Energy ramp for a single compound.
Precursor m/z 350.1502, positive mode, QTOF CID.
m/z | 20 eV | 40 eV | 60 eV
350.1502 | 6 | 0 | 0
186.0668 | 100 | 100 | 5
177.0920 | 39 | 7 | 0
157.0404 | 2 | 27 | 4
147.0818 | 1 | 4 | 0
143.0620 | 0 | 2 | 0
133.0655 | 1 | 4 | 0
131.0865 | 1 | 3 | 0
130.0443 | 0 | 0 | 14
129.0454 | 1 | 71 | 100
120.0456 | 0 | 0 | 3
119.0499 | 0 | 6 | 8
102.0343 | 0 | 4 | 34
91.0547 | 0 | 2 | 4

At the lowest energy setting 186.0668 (C10H8N3O+) is the base peak; at the highest, 129.0454 (C8H5N2+) is.
Q: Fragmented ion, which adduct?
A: [M+H]+
Q: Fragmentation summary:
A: 186.0668 C10H8N3O+, 177.0920 C11H13O2+, 157.0404 C9H5N2O+, 129.0454 C8H5N2+, 102.0343 C7H4N+
Q: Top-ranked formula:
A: C20H19N3O3
Q: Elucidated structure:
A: O=C(c1nncc2ccccc12)N1CC2(CCOCC2)C1c1ccco1
